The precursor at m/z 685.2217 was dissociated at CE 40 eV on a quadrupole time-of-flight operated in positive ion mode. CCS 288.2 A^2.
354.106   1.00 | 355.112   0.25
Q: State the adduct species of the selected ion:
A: [2M+Na]+
Q: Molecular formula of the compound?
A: C16H17N3O5
